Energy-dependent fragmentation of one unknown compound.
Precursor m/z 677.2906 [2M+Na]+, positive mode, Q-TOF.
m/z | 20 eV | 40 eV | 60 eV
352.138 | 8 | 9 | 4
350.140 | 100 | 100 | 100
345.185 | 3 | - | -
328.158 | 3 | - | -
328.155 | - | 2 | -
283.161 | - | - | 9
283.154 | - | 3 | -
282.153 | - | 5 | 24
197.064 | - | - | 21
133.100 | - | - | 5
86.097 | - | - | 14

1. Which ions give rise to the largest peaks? 350.140 C16H25NNaO4S+, 282.153 C15H24NO2S+, 197.064 C10H13O2S+, 86.097 C5H12N+
2. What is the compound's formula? C16H25NO4S
3. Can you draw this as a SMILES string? CC(C)CC(NS(=O)(=O)c1ccc(C(C)(C)C)cc1)C(=O)O
4. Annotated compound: 2-(4-tert-butylbenzenesulfonamido)-4-methylpentanoic acid
